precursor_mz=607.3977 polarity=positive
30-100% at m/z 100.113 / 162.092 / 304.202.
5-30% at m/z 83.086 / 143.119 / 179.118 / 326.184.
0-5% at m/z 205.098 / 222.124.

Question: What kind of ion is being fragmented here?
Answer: [2M+H]+
Question: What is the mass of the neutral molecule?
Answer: 303.1947
Question: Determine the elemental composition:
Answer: C17H25N3O2
Question: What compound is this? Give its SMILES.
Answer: CC(=O)Nc1cccc(C(C)NC(=O)NC2CCCCC2)c1
Question: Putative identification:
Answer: N-(3-{1-[(cyclohexylcarbamoyl)amino]ethyl}phenyl)acetamide
Question: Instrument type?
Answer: Bruker timsTOF Pro 2
Question: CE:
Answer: 40 eV
Question: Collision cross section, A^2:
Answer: 247.8
